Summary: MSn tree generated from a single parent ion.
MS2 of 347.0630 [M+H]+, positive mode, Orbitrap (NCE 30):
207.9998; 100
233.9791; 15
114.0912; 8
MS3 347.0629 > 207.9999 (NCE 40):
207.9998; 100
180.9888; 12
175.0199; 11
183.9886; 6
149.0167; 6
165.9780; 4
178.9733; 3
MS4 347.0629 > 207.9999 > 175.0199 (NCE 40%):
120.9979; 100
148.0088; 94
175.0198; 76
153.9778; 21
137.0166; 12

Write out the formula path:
C15H15N4O2S2+ -(C7H9NO2)-> C8H6N3S2+ -(HS)-> C8H5N3S+
- Formula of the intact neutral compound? C15H14N4O2S2
- Elucidated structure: C=CC1OCCC1NC(=O)Nc1nc2ccc3scnc3c2s1
